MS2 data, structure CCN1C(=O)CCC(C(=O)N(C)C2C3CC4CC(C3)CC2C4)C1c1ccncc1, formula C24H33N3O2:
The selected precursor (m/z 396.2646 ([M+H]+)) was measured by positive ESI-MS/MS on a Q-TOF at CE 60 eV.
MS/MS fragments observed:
| m/z | rel. int. |
|---|---|
| 67.054 | 8 |
| 79.054 | 10 |
| 80.050 | 19 |
| 93.070 | 22 |
| 105.045 | 7 |
| 106.066 | 9 |
| 107.062 | 8 |
| 107.086 | 13 |
| 130.065 | 10 |
| 132.081 | 7 |
| 135.093 | 9 |
| 135.117 | 41 |
| 147.092 | 8 |
| 161.107 | 7 |
| 173.071 | 9 |
| 174.079 | 10 |
| 175.087 | 79 |
| 203.118 | 100 |
CCS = 204.1
